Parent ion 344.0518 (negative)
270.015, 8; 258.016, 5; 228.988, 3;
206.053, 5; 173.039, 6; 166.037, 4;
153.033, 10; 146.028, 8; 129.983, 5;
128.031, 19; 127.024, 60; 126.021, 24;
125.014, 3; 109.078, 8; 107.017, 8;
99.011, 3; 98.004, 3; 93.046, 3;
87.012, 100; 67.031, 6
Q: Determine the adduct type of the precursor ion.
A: [M-H]-
Q: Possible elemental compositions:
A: C13H13F2N3O4S (-1.2 ppm), C11H16ClN7S2 (-1.8 ppm), C8H16F4NO7P (-2.8 ppm), C21H12FNOS (-9.5 ppm); 108 CHNOPSFCl formulas within 10 ppm
Q: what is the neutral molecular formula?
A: C13H13F2N3O4S
Q: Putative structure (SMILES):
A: CC(C)n1cc(S(=O)(=O)Nc2cc(F)c(C(=O)O)c(F)c2)cn1
Q: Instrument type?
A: Bruker timsTOF Pro 2
Q: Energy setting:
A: 60 eV
Q: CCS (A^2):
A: 174.2
